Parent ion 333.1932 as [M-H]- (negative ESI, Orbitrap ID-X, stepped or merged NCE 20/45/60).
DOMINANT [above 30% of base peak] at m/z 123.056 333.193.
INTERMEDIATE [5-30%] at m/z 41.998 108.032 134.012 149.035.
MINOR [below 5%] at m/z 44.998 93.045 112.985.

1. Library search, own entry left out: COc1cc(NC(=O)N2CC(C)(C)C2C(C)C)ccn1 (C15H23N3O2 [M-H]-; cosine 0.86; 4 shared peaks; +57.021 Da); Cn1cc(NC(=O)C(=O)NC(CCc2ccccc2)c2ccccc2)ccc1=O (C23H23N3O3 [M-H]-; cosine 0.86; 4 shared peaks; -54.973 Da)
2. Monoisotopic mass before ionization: 334.2005
3. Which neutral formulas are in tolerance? C17H26N4O3 (0.0 ppm), C15H28F2N4S (+0.6 ppm), C12H27ClN8O (+2.5 ppm), C11H27N8O2P (+3.0 ppm), C16H30O7 (+4.0 ppm); 11 CHNOPSFCl formulas within 5 ppm
4. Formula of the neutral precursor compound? C17H26N4O3
5. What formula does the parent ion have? C17H25N4O3-
6. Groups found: methoxy; tertiary amine; urea; pyridine; piperazine
7. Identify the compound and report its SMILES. COc1cc(NC(=O)N2CCN(C3CCOCC3)CC2C)ccn1
